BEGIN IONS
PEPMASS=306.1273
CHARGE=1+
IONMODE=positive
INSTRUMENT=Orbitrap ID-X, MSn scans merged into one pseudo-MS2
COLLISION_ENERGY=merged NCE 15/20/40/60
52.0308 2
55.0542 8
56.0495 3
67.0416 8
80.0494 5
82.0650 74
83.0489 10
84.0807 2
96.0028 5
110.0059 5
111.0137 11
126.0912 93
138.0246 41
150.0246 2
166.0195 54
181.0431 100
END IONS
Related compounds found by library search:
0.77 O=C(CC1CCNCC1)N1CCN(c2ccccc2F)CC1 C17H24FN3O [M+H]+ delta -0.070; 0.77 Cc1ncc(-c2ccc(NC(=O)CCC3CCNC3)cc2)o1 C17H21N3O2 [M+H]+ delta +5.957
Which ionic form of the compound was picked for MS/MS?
[M+H]+
Possible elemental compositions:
C13H13F2N7 (-0.1 ppm), C15H19N3O2S (+0.7 ppm), C15H16F5N (-0.9 ppm), C12H23ClF3NS (+2.8 ppm), C12H17F2N3O4 (+4.3 ppm); 20 CHNOPSFCl formulas within 5 ppm
So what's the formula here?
C15H19N3O2S
Write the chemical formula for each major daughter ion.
181.0431 C8H9N2OS+; 166.0195 C7H6N2OS+; 138.0246 C6H6N2S+; 126.0912 C7H12NO+; 82.0650 C5H8N+
Anything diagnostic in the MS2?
84.0807 = tetrahydropyridinium (piperidine type)
Structure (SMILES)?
COc1ccc2nc(NC(=O)CC3CCNCC3)sc2c1
